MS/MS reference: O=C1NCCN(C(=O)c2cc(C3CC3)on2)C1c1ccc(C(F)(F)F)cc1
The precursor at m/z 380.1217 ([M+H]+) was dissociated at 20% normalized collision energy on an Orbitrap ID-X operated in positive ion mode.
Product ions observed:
69.0334|3 "C4H5O+"
178.0976|9 "C9H12N3O+"
179.0815|100 "C9H11N2O2+"
194.0921|4 "C9H12N3O2+"
253.0591|4 "C12H8F3N2O+"
271.0693|9 "C12H10F3N2O2+"
352.1264|45 "C17H17F3N3O2+"
380.1220|6 "C18H17F3N3O3+"
